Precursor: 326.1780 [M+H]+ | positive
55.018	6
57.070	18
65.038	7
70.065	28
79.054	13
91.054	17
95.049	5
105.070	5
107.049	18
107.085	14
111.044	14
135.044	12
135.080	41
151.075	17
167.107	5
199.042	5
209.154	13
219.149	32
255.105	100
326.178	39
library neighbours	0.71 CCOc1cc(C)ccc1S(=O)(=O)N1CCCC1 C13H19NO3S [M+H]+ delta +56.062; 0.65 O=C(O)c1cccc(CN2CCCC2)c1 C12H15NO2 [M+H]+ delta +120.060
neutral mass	325.1712
formula	C17H27NO3S
precursor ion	C17H28NO3S+
smiles	CCCCOc1ccc(S(=O)(=O)N2CCCC2)cc1C(C)C
instrument	Orbitrap ID-X, MSn scans merged into one pseudo-MS2
collision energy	NCE 20/30/40/60 merged
